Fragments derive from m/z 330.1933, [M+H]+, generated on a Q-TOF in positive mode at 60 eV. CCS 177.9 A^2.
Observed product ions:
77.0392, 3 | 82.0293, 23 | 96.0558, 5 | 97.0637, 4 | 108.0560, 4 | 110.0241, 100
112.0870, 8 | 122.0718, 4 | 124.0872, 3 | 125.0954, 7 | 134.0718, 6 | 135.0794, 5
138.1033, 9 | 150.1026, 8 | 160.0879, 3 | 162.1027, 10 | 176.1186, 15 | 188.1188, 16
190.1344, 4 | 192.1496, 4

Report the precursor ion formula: C17H24N5O2+. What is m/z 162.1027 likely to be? C9H12N3+. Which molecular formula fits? C17H23N5O2. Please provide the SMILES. Cc1nc(C(=O)N2CC(c3nc(C(C)C)n[nH]3)C(C3CC3)C2)co1.
